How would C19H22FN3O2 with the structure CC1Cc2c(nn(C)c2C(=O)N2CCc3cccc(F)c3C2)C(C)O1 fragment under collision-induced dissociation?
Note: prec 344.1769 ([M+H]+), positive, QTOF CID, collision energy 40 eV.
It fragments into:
80.0502:6 / 92.0496:6 / 94.0654:10 / 121.0769:83 / 123.0559:60 / 123.0924:18
133.0769:53 / 135.0610:34 / 149.0717:44 / 151.0873:100 / 160.0567:79 / 178.0671:78
178.0991:7 / 222.1245:6 / 300.1510:20 / 344.1767:56
